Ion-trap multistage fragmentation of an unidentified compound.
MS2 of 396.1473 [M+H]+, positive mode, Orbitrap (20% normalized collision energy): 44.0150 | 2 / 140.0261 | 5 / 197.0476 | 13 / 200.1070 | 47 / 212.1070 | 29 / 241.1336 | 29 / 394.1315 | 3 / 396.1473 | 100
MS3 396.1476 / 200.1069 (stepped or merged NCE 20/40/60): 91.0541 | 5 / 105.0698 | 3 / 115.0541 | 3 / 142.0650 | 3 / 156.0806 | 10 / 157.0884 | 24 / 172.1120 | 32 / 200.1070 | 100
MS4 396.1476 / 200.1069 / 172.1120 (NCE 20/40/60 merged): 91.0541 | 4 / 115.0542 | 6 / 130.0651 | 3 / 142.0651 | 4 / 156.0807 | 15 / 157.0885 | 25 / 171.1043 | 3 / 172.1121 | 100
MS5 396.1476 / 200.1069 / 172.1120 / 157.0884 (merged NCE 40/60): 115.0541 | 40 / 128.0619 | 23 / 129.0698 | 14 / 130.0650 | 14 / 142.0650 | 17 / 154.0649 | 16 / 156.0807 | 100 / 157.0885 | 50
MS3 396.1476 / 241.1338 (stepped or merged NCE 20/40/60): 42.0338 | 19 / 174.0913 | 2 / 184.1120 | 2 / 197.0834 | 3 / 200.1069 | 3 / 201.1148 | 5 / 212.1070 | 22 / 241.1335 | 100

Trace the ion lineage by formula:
C22H23ClN3O2+, minus C9H9ClN2O gives C13H14NO+, minus CO gives C12H14N+, minus CH3 gives C11H11N+
C22H23ClN3O2+, minus C7H6ClNO gives C15H17N2O+
- Best-fit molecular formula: C22H22ClN3O2
- Output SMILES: C(C(=O)Nc1ccccc1Cl)N1CCc2c(c(=O)c3cc(C)ccc3n2C)C1
- So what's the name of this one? N-(2-CHLOROPHENYL)-2-{5,8-DIMETHYL-10-OXO-1H,2H,3H,4H,5H,10H-BENZO[B]1,6-NAPHTHYRIDIN-2-YL}ACETAMIDE
